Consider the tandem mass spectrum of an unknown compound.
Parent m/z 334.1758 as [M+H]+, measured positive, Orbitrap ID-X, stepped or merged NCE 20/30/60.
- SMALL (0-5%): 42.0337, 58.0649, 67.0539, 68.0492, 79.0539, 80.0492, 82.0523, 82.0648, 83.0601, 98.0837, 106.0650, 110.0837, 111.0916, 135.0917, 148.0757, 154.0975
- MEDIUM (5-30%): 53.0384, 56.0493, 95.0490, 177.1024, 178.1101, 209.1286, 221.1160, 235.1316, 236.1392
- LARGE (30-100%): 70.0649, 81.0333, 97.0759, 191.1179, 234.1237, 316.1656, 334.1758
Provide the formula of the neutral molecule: C17H23N3O4. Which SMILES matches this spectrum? O=C(CN1CCN(CC(O)c2ccco2)CC1)NCc1ccco1.
